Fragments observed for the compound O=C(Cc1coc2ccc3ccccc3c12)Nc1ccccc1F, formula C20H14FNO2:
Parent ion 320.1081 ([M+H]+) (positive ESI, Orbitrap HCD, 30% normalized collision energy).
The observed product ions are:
mass=112.0553 height=216
mass=138.0347 height=34
mass=155.0851 height=34
mass=181.0646 height=999
mass=183.0801 height=120
mass=209.0595 height=87
mass=320.1112 height=48
